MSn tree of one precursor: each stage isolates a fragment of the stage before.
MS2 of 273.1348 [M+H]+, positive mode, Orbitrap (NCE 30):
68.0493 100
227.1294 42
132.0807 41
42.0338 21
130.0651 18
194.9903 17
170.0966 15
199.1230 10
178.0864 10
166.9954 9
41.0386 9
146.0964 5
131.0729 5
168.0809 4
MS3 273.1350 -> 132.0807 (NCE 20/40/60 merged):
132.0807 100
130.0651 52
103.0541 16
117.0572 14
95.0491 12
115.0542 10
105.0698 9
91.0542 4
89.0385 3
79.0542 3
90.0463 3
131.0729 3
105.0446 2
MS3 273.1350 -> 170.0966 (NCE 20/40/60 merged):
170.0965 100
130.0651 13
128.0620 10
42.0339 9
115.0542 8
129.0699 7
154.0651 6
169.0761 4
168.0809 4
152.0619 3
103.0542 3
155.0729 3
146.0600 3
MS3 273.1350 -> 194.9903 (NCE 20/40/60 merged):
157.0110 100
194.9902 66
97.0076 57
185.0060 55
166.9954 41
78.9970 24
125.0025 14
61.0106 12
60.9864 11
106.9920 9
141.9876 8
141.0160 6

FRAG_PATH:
C14H17N4O2+ -(C5H7N3O2)-> C9H10N+
Q: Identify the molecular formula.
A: C14H16N4O2
Q: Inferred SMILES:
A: Cn1cc(CN2Cc3ccccc3CC2C(=O)O)nn1
Q: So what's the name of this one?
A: 2-[(1-methyl-1H-1,2,3-triazol-4-yl)methyl]-1,2,3,4-tetrahydroisoquinoline-3-carboxylic acid
